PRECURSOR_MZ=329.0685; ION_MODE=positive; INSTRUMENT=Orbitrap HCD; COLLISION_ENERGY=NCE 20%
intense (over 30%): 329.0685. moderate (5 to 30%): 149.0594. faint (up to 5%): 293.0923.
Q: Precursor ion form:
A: [M+H]+
Q: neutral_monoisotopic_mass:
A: 328.0615
Q: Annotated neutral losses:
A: ClH (hydrogen chloride) to 293.0923
Q: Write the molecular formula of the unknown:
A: C17H13ClN2O3
Q: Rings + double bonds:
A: 12
Q: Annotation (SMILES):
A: C1COc2cc(C(=O)Cn3c(Cl)nc4ccccc43)ccc2O1
